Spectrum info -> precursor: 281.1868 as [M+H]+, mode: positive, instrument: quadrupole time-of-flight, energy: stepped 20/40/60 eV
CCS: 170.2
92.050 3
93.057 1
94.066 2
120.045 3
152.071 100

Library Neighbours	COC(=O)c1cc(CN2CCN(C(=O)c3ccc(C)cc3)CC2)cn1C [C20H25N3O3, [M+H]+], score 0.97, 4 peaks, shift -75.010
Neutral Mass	280.1787
Candidate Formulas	C12H25FN2O4 (-1.1 ppm), C13H29O4P (-2.9 ppm), C15H24N2O3 (+3.0 ppm), C14H29ClO3 (-3.6 ppm); 14 CHNOPSFCl formulas within 10 ppm
Formula	C15H24N2O3
Fragments	152.071 C8H10NO2+, 92.050 C6H6N+
Name	methyl 4-{[2-ethyl-2-(hydroxymethyl)pyrrolidin-1-yl]methyl}-1-methyl-1H-pyrrole-2-carboxylate
Smiles	CCC1(CO)CCCN1Cc1cc(C(=O)OC)n(C)c1
